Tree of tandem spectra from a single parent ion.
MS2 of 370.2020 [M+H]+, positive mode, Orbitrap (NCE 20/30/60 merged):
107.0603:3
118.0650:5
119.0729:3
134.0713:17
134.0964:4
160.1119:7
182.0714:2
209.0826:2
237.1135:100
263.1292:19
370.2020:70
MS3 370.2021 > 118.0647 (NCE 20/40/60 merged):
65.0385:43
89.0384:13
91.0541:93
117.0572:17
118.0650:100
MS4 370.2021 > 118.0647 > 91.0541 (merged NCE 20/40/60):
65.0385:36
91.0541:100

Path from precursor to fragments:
C23H24N5+ -(C15H16N4)-> C8H8N+ -(CHN)-> C7H7+
1. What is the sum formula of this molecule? C23H23N5
2. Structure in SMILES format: Cc1ccccc1N1CCN(c2nccn3nc(-c4ccccc4)cc23)CC1
3. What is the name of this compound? 1-(2-METHYLPHENYL)-4-{2-PHENYLPYRAZOLO[1,5-A]PYRAZIN-4-YL}PIPERAZINE
